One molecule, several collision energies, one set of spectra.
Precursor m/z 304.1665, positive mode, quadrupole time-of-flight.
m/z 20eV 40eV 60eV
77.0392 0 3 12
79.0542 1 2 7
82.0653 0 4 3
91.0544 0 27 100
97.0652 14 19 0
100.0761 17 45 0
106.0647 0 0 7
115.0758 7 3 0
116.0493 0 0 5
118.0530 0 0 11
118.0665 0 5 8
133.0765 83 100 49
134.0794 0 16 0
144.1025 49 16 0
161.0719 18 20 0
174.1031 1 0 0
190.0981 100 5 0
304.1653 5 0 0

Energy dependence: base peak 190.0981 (C10H12N3O+) at low CE -> 91.0544 (C7H7+) at high CE.
Which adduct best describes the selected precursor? [M+H]+. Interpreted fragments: 190.0981 C10H12N3O+, 161.0719 C9H9N2O+, 144.1025 C7H14NO2+, 133.0765 C8H9N2+, 118.0530 C7H6N2+, 100.0761 C5H10NO+, 97.0652 C6H9O+, 91.0544 C7H7+. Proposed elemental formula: C16H21N3O3. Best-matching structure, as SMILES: n1oc(CNC2(CO)CCOCC2)nc1-c1cccc(C)c1.
